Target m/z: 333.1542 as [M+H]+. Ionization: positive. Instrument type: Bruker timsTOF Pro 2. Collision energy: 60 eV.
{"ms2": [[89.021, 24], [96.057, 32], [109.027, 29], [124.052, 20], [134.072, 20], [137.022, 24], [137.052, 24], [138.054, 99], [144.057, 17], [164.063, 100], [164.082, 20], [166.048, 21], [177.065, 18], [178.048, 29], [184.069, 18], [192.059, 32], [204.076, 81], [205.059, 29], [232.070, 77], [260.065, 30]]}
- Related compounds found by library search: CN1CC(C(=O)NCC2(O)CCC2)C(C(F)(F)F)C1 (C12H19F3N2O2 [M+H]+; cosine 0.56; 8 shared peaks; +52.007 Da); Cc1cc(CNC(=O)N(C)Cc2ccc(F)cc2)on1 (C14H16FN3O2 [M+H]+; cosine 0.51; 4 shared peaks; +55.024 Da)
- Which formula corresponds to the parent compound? C14H19F3N4O2
- Key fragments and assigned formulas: 260.065 C10H9F3N3O2+; 232.070 C9H9F3N3O+; 204.076 C10H10N3O2+; 109.027 C4H4F3+; 89.021 C4H3F2+
- Translate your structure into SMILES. CC(C)COc1cncc(N2CC(C(N)=O)C(C(F)(F)F)C2)n1
